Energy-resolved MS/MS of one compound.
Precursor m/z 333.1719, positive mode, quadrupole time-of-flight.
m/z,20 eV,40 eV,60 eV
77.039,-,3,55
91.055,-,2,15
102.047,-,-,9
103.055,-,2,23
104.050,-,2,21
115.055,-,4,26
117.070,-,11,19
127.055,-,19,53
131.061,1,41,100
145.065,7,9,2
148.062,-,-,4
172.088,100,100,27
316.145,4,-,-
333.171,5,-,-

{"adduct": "[M+H]+", "fragments": "172.088 C10H10N3+; 127.055 C10H7+; 117.070 C9H9+; 115.055 C9H7+; 104.050 C7H6N+; 103.055 C8H7+; 91.055 C7H7+; 77.039 C6H5+", "formula": "C20H20N4O", "smiles": "Cc1nc(C(NC(=O)C2CC2c2ccccc2)c2ccccc2)n[nH]1"}
